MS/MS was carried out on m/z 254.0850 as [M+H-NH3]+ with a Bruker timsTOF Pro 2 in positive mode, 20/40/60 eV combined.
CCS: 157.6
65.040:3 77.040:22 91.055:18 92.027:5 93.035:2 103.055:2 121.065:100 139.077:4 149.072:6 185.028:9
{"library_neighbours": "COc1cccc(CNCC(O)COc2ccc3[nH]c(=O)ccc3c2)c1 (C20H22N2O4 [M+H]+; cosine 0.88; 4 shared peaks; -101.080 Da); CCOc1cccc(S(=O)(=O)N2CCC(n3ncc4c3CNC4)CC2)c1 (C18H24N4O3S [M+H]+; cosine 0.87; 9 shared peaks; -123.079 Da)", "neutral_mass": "270.1038", "candidate_formulas": "C12H15F5O (-0.1 ppm), C12H18N2O3S (+1.7 ppm), C10H23O4PS (-4.4 ppm), C9H16F2N2O5 (+5.7 ppm); 28 CHNOPSFCl formulas within 10 ppm", "formula": "C12H18N2O3S", "smiles": "CCOc1cccc(S(=O)(=O)NC2CC(N)C2)c1"}
